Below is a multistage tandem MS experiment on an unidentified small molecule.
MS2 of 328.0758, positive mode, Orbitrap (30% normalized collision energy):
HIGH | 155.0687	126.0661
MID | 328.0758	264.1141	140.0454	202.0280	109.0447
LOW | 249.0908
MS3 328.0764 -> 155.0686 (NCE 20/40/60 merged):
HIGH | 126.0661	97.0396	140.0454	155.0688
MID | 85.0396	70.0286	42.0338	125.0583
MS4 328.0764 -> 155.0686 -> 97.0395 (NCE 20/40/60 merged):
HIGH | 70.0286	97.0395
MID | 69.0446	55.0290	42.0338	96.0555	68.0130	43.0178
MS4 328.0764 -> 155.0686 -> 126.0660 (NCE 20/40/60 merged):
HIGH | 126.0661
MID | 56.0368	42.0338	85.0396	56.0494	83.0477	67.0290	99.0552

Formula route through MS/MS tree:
C13H15FN3O4S+ -(C7H6FO2S)-> C6H9N3O2+ -(C2H4NO)-> C4H5N2O+
C13H15FN3O4S+ -(C7H6FO2S)-> C6H9N3O2+ -(CHO)-> C5H8N3O+
1. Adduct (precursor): [M+H]+
2. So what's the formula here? C13H14FN3O4S
3. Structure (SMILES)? COc1ncc(NS(=O)(=O)Cc2ccccc2F)c(OC)n1
4. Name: N-(2,4-dimethoxypyrimidin-5-yl)-1-(2-fluorophenyl)methanesulfonamide
